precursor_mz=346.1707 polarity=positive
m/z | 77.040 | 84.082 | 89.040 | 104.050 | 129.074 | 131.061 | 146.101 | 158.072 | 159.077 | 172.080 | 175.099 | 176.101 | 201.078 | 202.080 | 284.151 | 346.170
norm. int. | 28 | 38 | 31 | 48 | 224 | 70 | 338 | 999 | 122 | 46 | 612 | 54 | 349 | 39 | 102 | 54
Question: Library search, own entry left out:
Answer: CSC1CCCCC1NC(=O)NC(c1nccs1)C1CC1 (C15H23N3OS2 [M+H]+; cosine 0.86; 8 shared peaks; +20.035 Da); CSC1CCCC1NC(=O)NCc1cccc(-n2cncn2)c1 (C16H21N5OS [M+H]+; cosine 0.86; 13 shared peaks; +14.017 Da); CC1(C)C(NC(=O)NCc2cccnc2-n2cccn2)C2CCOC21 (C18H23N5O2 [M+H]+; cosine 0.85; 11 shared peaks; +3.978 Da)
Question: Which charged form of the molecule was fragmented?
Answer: [M+H]+
Question: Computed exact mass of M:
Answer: 345.1623
Question: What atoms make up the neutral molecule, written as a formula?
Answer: C17H23N5OS
Question: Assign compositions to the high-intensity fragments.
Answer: 284.151 C15H18N5O+, 201.078 C10H9N4O+, 175.099 C9H11N4+, 158.072 C9H8N3+, 146.101 C7H16NS+, 131.061 C8H7N2+, 129.074 C7H13S+, 104.050 C7H6N+
Question: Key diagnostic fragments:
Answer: 77.040 = phenyl
Question: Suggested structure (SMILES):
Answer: CCSC1CCC(NC(=O)NCc2cccc(-n3cncn3)c2)C1
Question: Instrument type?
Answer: Bruker timsTOF Pro 2
Question: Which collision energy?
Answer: 20/40/60 eV combined
Question: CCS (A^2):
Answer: 182.1
